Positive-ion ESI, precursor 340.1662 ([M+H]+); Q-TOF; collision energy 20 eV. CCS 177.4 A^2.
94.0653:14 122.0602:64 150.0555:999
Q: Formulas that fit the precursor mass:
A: C16H22FN3O4 (-1.5 ppm), C19H21N3O3 (+1.9 ppm), C17H18FN7 (-5.4 ppm); 44 CHNOPSFCl formulas within 10 ppm
Q: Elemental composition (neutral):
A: C19H21N3O3
Q: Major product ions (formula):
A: 150.0555 C8H8NO2+; 122.0602 C7H8NO+
Q: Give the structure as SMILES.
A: O=C1C(NC(=O)Cn2ccc(C)cc2=O)CC(C)N1c1ccccc1
